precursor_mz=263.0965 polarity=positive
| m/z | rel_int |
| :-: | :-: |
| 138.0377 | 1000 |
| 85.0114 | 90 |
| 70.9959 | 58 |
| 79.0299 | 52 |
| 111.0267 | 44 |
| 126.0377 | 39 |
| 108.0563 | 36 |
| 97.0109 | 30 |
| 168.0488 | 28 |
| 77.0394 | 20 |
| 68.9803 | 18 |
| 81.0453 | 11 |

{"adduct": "[M+H]+", "neutral_mass": "262.0888", "candidate_formulas": "C13H20Cl2O (+0.4 ppm), C8H17ClF2N2O3 (-1.3 ppm), C12H14N4OS (+1.5 ppm), C11H16ClFN2O2 (+3.0 ppm), C11H18O5S (+6.6 ppm); 24 CHNOPSFCl formulas within 10 ppm", "formula": "C12H14N4OS", "groups": "thiazole", "smiles": "c1cnc(NCCc2nc3c(s2)COCC3)cn1", "instrument": "Bruker timsTOF Pro 2", "collision_energy": "60 eV", "ccs": "157.0"}
